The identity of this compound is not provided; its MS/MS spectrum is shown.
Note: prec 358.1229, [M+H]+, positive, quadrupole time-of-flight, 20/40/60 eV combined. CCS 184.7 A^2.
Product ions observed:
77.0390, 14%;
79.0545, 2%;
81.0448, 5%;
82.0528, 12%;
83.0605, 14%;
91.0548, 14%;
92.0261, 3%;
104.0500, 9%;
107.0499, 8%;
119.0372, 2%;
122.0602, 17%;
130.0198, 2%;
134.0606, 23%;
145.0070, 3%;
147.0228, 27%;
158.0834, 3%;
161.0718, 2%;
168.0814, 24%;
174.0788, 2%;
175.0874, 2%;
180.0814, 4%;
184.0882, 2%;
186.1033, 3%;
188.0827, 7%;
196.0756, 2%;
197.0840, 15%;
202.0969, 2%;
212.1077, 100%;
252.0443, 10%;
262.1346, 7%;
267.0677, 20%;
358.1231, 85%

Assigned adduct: [M+H]+. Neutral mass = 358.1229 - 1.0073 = 357.1156 Da.
Formula: C18H19N3O3S, +2.6 ppm, RDBE 11 (one of 86 candidates at 10 ppm).
Taking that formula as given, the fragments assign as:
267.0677 C11H13N3O3S+, loss of C7H7
212.1077 C14H14NO+, loss of C4H6N2O2S
197.0840 C13H11NO+, loss of C5H9N2O2S
168.0814 C12H10N+, loss of C6H10N2O3S
134.0606 C8H8NO+, loss of C10H12N2O2S
122.0602 C7H8NO+, loss of C11H12N2O2S
77.0390 C6H5+, loss of C12H15N3O3S; phenyl
Identified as S(=O)(=O)(c1cnn(C)c1)N(Cc1ccccc1)c1ccc(OC)cc1 (molecular formula C18H19N3O3S).
